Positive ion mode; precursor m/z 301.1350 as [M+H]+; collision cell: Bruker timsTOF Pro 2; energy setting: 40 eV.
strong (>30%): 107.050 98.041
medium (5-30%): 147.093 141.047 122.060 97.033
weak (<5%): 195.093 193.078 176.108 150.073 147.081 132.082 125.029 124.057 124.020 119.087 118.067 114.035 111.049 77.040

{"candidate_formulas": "C17H17FN2O2 (+1.1 ppm), C19H21ClO (-1.2 ppm), C7H18F2N8OS (-5.0 ppm), C13H23ClF2O3 (-8.8 ppm), C10H22FN2O5P (+9.0 ppm); 36 CHNOPSFCl formulas within 10 ppm", "formula": "C17H17FN2O2", "rdbe": "10", "smiles": "O=C(c1ccncc1F)N(Cc1ccc(O)cc1)CC1CC1", "name": "N-(cyclopropylmethyl)-3-fluoro-N-[(4-hydroxyphenyl)methyl]pyridine-4-carboxamide"}
